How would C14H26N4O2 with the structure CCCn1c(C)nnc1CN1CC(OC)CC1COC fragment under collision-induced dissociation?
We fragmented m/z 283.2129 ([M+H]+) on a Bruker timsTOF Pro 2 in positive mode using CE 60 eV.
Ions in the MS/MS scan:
strong (>30%): 96.082 [C6H10N+] 94.066 [C6H8N+]
medium (5-30%): 158.119 [C8H16NO2+] 128.108 [C7H14NO+] 126.092 [C7H12NO+] 97.066 [C6H9O+] 86.061 [C4H8NO+] 85.066 [C5H9O+] 82.067 [C5H8N+] 81.058 [C5H7N+] 80.051 [C5H6N+] 71.051 [C4H7O+]
CCS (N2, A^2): 165.7
